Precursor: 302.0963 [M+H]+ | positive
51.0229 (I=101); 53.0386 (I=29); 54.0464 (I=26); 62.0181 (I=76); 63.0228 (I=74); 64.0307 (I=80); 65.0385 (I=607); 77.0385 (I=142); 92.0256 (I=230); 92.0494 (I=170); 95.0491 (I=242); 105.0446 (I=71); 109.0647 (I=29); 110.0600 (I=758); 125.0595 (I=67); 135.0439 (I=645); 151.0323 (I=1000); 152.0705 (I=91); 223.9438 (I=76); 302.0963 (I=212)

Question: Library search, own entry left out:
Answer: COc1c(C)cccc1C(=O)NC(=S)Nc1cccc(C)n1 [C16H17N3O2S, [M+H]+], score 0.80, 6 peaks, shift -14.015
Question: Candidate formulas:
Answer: C10H18F2NO5P (-0.1 ppm), C23H11N (-0.4 ppm), C15H15N3O2S (+1.7 ppm), C10H16ClN7S (+4.6 ppm); 21 CHNOPSFCl formulas within 5 ppm
Question: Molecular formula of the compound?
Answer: C15H15N3O2S
Question: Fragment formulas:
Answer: 151.0323 C7H7N2S+; 135.0439 C8H7O2+; 110.0600 C6H8NO+; 95.0491 C6H7O+; 65.0385 C5H5+
Question: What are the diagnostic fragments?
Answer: 135.0439 = methylenedioxybenzyl or methoxybenzoyl, 77.0385 = phenyl
Question: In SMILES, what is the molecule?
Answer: COc1ccc(C(=O)NC(=S)Nc2ncccc2C)cc1
Question: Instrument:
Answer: Orbitrap ID-X, MSn scans merged into one pseudo-MS2
Question: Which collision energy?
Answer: NCE 15/20/40/60 merged
